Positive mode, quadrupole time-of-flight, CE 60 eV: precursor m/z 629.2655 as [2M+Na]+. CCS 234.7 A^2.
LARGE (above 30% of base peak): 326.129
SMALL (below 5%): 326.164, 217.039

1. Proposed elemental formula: C16H18FN3O2
2. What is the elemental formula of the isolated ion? C32H36F2N6NaO4+
3. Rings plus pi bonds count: 9
